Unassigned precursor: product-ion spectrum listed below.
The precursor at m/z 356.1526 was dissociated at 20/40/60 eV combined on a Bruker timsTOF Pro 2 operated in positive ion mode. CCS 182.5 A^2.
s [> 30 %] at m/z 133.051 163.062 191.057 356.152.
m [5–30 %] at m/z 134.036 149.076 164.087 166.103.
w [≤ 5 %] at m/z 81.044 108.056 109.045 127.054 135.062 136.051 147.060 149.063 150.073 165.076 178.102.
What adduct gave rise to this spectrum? [M+H]+. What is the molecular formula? C18H18FN5O2. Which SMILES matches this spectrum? CC1c2c(F)cccc2CCN1C(=O)Cn1cnc2c(cnn2C)c1=O.
